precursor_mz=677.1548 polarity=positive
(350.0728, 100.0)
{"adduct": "[2M+Na]+", "formula": "C14H12F3N3O3", "instrument": "Bruker timsTOF Pro 2", "collision_energy": "40 eV", "ccs": "264.3"}
